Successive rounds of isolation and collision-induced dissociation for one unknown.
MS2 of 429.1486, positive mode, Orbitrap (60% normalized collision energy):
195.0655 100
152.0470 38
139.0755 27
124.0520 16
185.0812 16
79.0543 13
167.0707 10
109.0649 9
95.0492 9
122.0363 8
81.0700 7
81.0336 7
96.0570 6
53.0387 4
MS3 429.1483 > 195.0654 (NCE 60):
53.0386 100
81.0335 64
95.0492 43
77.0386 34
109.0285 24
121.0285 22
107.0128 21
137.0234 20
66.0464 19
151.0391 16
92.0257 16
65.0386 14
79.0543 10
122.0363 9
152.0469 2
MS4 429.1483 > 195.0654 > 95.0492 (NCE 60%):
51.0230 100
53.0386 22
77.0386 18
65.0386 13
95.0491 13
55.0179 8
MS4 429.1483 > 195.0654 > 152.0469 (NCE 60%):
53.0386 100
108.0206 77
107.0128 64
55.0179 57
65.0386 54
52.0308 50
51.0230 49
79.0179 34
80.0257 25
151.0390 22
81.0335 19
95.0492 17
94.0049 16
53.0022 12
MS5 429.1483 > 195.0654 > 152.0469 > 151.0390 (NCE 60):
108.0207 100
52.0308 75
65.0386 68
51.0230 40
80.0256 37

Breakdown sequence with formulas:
C22H25N2O5S+ -(C12H14N2OS)-> C10H11O4+ -(C2H3O)-> C8H8O3+ -(H)-> C8H7O3+
{"adduct": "[M+H]+", "formula": "C22H24N2O5S", "smiles": "COCCN(C(=O)c1cc(OC)c(OC)c(OC)c1)c1nc(-c2ccccc2)cs1", "name": "Eact"}
